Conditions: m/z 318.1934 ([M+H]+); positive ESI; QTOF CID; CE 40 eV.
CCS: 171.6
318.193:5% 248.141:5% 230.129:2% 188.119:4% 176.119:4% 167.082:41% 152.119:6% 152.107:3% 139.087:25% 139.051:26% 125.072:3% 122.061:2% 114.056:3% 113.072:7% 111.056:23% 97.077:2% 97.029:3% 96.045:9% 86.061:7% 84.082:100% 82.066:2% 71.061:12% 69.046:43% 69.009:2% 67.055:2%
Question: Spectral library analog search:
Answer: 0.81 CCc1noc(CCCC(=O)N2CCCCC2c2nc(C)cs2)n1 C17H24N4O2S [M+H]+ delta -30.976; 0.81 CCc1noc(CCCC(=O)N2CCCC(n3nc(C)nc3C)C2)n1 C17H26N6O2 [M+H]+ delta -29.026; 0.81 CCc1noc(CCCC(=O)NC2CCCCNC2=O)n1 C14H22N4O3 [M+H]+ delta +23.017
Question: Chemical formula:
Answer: C16H23N5O2
Question: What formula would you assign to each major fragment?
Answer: 167.082 C8H11N2O2+; 139.087 C7H11N2O+; 139.051 C6H7N2O2+; 111.056 C5H7N2O+; 96.045 C5H6NO+; 84.082 C5H10N+; 71.061 C3H7N2+; 69.046 C3H5N2+
Question: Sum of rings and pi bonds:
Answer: 8
Question: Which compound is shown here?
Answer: rac-4-(3-ethyl-1,2,4-oxadiazol-5-yl)-N-[(1R,2S)-2-(1H-imidazol-1-yl)cyclopentyl]butanamide
Question: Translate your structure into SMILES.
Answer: C1(NC(=O)CCCc2nc(CC)no2)CCCC1n1ccnc1
